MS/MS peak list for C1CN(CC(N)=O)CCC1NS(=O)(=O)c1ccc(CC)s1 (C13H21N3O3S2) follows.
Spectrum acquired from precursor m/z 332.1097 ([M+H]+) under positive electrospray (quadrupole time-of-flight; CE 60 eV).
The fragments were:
84.0809 (53) / 96.0811 (100) / 99.0266 (68) / 131.0612 (50) / 145.0764 (46) / 146.0834 (47) / 159.0918 (40) / 173.1079 (99)
